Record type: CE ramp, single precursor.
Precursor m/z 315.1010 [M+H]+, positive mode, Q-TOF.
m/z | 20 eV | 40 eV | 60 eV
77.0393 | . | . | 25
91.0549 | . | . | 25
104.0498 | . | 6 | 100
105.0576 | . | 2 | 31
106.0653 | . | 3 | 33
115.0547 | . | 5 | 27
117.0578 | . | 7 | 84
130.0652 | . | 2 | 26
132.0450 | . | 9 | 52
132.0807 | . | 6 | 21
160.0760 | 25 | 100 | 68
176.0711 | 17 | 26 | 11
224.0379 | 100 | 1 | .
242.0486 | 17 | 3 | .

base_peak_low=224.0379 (C10H10NO3S+); base_peak_high=104.0498 (C7H6N+)
Main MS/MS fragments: 242.0486 C10H12NO4S+, 224.0379 C10H10NO3S+, 160.0760 C10H10NO+, 132.0807 C9H10N+, 132.0450 C8H6NO+, 130.0652 C9H8N+, 117.0578 C8H7N+, 115.0547 C9H7+
Which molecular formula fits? C13H18N2O5S
SMILES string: O=C1CCCN1c1ccc(S(=O)(=O)NC(CO)CO)cc1
